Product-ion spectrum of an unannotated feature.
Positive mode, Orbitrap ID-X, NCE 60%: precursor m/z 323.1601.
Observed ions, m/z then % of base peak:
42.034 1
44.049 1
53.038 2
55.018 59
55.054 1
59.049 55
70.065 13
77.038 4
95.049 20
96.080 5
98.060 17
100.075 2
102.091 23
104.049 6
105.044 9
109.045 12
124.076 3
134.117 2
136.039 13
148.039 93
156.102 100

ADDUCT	[M+H]+
FORMULA	C16H22N2O5
SMILES	COCCN(CCOC)C(=O)CCn1c(=O)oc2ccccc21
